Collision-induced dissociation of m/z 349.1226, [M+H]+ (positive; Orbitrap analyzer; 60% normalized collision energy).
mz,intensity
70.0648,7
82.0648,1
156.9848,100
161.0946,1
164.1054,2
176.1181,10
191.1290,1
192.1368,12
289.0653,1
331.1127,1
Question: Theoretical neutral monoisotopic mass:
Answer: 348.1153
Question: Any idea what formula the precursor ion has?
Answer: C17H19ClFN4O+
Question: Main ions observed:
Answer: 192.1368 C10H16N4+, 176.1181 C10H14N3+, 156.9848 C7H3ClFO+, 70.0648 C4H8N+
Question: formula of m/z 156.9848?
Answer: C7H3ClFO+
Question: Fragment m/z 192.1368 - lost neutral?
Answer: C7H3ClFO
Question: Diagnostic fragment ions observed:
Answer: 70.0648 = pyrrolinium (proline/pyrrolidine immonium)
Question: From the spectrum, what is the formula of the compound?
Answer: C17H18ClFN4O
Question: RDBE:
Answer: 10
Question: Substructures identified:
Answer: amide; aniline nitrogen; benzene ring; pyrrolidine; pyrimidine; aryl fluoride; aryl chloride
Question: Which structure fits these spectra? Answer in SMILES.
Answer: C1CCCN1c1nc(C)cc(CNC(=O)c2ccc(F)cc2Cl)n1
